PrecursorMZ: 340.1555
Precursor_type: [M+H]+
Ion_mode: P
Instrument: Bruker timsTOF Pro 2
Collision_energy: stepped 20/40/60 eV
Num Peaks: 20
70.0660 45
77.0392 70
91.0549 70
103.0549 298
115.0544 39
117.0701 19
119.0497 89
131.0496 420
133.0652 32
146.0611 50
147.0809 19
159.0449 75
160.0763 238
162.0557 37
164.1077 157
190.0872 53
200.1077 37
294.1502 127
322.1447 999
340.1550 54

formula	C20H21NO4
smiles	O=C(O)c1ccccc1CCC(=O)N1CCC(Oc2ccccc2)C1
